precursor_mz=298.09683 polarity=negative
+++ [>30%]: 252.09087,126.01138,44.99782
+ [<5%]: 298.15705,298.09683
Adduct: [M+HCOO]-
Neutral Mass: 253.0982
Candidate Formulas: C7H13F2N5O3 (-0.1 ppm), C12H16ClN3O (+1.7 ppm), C11H16N3O2P (+2.4 ppm), C9H17ClFN3O2 (-2.8 ppm), C10H12FN5O2 (+4.4 ppm); 9 CHNOPSFCl formulas within 5 ppm
Formula: C12H16ClN3O
Precursor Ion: C13H17ClN3O3-
Smiles: O=C(Nc1cccc(Cl)c1)NC1CCNCC1
Instrument: Orbitrap ID-X
Collision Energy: stepped or merged NCE 15/20/60
